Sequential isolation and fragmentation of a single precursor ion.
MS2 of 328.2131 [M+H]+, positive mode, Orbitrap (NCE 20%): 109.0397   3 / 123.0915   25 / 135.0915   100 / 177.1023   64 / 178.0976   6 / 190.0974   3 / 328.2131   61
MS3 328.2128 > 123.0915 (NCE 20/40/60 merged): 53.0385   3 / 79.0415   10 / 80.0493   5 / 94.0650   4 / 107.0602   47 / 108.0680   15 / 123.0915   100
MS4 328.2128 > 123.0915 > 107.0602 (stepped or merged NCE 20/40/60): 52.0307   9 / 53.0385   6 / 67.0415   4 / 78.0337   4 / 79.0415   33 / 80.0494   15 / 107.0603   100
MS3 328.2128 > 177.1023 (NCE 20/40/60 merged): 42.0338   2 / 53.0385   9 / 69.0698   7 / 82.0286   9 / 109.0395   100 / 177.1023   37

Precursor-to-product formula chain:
C18H26N5O+ -(C11H15N3O)-> C7H11N2+ -(CH4)-> C6H7N2+
C18H26N5O+ -(C8H13N3)-> C10H13N2O+
1. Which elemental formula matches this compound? C18H25N5O
2. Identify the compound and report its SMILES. c1cnc(CNC(=O)c2cnn(C3CCCC3)c2C)c(N(C)C)c1
